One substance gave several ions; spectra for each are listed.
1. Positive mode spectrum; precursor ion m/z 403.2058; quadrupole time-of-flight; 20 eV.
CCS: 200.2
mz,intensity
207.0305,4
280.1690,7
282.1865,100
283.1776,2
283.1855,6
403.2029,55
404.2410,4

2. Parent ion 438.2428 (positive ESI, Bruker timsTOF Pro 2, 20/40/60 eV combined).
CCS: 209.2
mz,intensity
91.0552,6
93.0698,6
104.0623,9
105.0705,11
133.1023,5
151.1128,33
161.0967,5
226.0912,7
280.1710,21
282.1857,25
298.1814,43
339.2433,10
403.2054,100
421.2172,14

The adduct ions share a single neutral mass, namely 420.2091 from 403.2058 as [M+H-H2O]+; 420.2090 from 438.2428 as [M+NH4]+.
Formula: C22H32N2O4S
Fragments: from the [M+NH4]+ precursor, 403.2054 C22H31N2O3S+; 298.1814 C19H24NO2+; 282.1857 C19H24NO+; 280.1710 C19H22NO+; 151.1128 C10H15O+
Smiles: CC(C)NS(=O)(=O)Cc1ccc(CNC(=O)C23CC4CC(CC(O)(C4)C2)C3)cc1
Name: 3-hydroxy-N-[(4-{[(propan-2-yl)sulfamoyl]methyl}phenyl)methyl]adamantane-1-carboxamide
